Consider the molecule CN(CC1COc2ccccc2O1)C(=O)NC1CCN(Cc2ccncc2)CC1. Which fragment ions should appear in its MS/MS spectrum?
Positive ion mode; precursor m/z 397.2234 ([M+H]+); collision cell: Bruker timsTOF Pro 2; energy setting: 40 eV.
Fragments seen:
s 30-100% | 175.1235, 218.1293, 147.0443
m 5-30% | 121.0762, 92.0500, 180.1018, 173.1076, 206.0813, 149.0595
w 0-5% | 72.0443, 139.0870, 289.1557, 121.0283, 178.0867, 80.0493, 119.0496, 190.0975
